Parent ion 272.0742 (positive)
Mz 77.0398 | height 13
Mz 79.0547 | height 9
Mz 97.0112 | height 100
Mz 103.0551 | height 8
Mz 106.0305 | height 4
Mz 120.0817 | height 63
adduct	[M+H-NH3]+
neutral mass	288.0932
formula	C15H16N2O2S
fragments	120.0817 C8H10N+; 97.0112 C5H5S+; 77.0398 C6H5+
diagnostic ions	77.0398 = phenyl
smiles	CC(NC(=O)Cc1cccs1)(C(N)=O)c1ccccc1
instrument	Bruker timsTOF Pro 2
collision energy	60 eV
ccs	161.9
